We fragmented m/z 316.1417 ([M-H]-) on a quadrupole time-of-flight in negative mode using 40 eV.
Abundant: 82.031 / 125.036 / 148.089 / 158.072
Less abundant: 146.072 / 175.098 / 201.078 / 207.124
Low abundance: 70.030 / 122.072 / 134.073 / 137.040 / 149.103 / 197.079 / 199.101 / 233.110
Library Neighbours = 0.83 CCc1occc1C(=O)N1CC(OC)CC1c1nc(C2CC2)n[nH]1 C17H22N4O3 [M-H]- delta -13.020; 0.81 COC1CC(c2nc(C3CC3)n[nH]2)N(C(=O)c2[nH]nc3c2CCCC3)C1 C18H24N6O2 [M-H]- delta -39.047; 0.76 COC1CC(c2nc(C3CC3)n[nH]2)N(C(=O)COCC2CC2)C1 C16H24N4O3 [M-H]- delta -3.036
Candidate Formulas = C15H19N5O3 (+0.6 ppm), C15H27NO2S2 (+2.1 ppm), C11H23F3N3O2P (+3.1 ppm), C11H25ClFN3O4 (-8.8 ppm); 31 CHNOPSFCl formulas within 10 ppm
Formula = C15H19N5O3
Fragments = 158.072 C9H8N3-, 148.089 C8H10N3-, 82.031 C4H4NO-
Rdbe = 9
Smiles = COC1CC(c2nc(C3CC3)n[nH]2)N(C(=O)c2ncoc2C)C1
